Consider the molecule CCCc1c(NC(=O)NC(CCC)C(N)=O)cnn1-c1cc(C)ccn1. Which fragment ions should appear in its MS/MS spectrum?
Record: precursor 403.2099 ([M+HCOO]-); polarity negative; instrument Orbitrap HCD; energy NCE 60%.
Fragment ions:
strong (>30%): 41.998 [CNO-] 44.998 115.087 [C5H11N2O-] 141.066 [C6H9N2O2-]
medium (5-30%): 61.988 98.012
weak (<5%): 68.050 [C4H6N-] 98.061 [C5H8NO-]
